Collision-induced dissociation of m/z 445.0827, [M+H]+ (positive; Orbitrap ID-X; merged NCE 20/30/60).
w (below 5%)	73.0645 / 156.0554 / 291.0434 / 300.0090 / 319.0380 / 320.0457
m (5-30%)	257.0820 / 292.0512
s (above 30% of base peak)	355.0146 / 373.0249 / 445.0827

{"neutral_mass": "444.0756", "fragments": "373.0249 C17H11Cl2N4O2+, 355.0146 C17H9Cl2N4O+", "formula": "C21H18Cl2N4O3", "rdbe": "14", "groups": "ester, methoxy, aniline nitrogen, benzene ring, aryl chloride", "smiles": "COCC(C)OC(=O)c1c(N)n(-c2cc(Cl)cc(Cl)c2)c2nc3ccccc3nc12", "name": "2-methoxy-1-methylethyl 2-amino-1-(3,5-dichlorophenyl)-1H-pyrrolo[2,3-b]quinoxaline-3-carboxylate"}
